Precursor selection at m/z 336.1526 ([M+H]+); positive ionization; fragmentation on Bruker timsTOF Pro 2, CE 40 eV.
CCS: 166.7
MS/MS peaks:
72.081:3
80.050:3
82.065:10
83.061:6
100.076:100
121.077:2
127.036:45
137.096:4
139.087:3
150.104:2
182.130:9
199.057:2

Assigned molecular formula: C17H19F2N3O2. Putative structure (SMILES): Cn1cc(C2(C)CN(C(=O)Cc3cc(F)ccc3F)CCO2)cn1.
